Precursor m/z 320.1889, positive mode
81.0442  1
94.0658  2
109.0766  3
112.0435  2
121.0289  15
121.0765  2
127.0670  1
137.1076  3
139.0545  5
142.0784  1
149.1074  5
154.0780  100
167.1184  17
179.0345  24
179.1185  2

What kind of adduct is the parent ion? [M+H]+. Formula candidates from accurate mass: C16H22FN5O (+2.5 ppm), C15H27ClFN3O (-3.3 ppm), C16H25N5S (-4.5 ppm), C19H21N5 (+6.0 ppm); 16 CHNOPSFCl formulas within 10 ppm. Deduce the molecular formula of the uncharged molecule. C16H22FN5O. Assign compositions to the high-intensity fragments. 167.1184 C9H15N2O+; 154.0780 C7H9FN3+; 149.1074 C9H13N2+; 137.1076 C8H13N2+. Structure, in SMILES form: CCc1ncnc(NCC2CCOC2c2cnn(CC)c2)c1F. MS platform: Bruker timsTOF Pro 2. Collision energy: 40 eV. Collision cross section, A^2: 175.2.
